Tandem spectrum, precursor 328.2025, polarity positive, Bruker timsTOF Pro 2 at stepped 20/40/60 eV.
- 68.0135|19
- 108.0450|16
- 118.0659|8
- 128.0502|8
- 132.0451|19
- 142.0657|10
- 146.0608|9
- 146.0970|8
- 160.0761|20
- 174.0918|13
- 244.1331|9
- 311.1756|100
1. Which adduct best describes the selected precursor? [M+H]+
2. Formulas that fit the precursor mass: C19H25N3O2 (+1.7 ppm), C16H29ClF3N (+3.5 ppm), C9H26FN9OS (-3.9 ppm), C14H25F4N3O (+5.6 ppm); 27 CHNOPSFCl formulas within 10 ppm
3. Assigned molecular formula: C19H25N3O2
4. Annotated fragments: 311.1756 C19H23N2O2+; 174.0918 C11H12NO+; 132.0451 C8H6NO+; 108.0450 C6H6NO+; 68.0135 C3H2NO+
5. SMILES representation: C(C)(C)(N)c1cc(C(=O)N2CC(CC)(CC)c3ccccc32)on1
